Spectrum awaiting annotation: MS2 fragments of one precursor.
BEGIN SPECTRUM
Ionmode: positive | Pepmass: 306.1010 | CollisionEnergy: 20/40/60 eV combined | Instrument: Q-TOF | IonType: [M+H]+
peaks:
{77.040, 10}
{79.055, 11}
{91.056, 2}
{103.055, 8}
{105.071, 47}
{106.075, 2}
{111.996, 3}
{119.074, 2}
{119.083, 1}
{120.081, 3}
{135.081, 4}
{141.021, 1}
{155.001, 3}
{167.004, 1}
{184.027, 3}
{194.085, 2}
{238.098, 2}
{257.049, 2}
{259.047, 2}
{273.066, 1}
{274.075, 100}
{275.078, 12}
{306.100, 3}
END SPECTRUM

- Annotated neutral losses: CH4O (methanol) to 274.075
- Provide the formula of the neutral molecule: C15H16ClN3O2
- Proposed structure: COCc1cccc(CNc2ncc(C(N)=O)cc2Cl)c1
